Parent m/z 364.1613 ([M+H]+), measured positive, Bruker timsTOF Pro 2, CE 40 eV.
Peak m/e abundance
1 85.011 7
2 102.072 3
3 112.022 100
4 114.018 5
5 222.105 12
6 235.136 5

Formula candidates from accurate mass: C17H22FN5OS (+3.1 ppm), C13H22FN5O6 (-3.8 ppm), C18H31Cl2NS (-3.9 ppm), C12H27ClFN3O6 (-8.9 ppm); 69 CHNOPSFCl formulas within 10 ppm
Write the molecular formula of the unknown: C17H22FN5OS
2D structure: Cc1cnc(C(=O)N(C)CC2CC(F)CN2Cc2scnc2C)cn1
